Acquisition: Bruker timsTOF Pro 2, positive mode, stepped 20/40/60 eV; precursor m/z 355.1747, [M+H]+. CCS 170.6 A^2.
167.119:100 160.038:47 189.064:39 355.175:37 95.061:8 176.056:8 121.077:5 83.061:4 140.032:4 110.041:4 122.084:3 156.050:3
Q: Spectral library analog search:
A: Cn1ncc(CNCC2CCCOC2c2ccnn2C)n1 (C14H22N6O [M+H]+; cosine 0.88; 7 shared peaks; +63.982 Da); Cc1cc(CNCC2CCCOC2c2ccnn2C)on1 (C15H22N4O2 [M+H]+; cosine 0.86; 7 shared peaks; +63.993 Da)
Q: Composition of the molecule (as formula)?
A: C17H21F3N4O
Q: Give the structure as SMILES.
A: Cn1nccc1C1OCCCC1CNCc1ccnc(C(F)(F)F)c1
